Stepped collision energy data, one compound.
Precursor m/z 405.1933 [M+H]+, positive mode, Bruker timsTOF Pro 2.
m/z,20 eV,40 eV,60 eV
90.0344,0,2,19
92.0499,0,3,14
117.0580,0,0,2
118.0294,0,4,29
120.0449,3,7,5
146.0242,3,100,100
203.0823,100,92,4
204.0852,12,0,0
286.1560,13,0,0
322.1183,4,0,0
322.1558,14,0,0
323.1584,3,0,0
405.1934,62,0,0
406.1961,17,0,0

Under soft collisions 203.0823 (C11H11N2O2+) leads; under hard collisions 146.0242 (C8H4NO2+) leads.
Fragments	322.1558 C19H20N3O2+; 286.1560 C16H20N3O2+; 203.0823 C11H11N2O2+; 146.0242 C8H4NO2+; 118.0294 C7H4NO+; 92.0499 C6H6N+; 90.0344 C6H4N+
Formula	C23H24N4O3
Smiles	O=C(Nc1cccc(C(=O)N2CCCCC2c2nc3ccccc3o2)c1)NC1CC1
